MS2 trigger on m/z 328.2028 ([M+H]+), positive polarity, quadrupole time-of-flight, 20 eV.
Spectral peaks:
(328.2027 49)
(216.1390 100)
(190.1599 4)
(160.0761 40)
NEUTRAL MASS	327.1947
FORMULA	C19H25N3O2
FRAGMENTS	216.1390 C14H18NO+, 190.1599 C13H20N+, 160.0761 C10H10NO+
SMILES	Cc1noc(C)c1NC(=O)N1CCc2ccc(C(C)(C)C)cc2C1
